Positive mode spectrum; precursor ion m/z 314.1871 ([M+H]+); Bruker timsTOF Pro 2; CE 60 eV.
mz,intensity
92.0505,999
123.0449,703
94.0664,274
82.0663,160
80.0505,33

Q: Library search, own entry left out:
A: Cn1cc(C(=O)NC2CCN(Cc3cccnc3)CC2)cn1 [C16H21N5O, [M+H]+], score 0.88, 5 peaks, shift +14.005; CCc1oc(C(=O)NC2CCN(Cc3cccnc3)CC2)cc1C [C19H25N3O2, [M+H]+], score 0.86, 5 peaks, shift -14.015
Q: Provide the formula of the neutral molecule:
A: C18H23N3O2
Q: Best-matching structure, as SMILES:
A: Cc1cc(C)c(C(=O)NC2CCN(Cc3cccnc3)CC2)o1
